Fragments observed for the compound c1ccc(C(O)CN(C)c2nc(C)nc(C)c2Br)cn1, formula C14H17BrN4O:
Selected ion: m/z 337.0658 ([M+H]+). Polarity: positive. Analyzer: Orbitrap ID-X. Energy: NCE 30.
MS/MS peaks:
# strong (> 30 %)
122.060 [C7H8NO+],135.091 [C8H11N2+],278.029,319.055 [C14H16BrN4+]
# medium (5–30 %)
198.102,216.013 [C7H11BrN3+],239.129 [C14H15N4+],337.065 [C14H18BrN4O+]
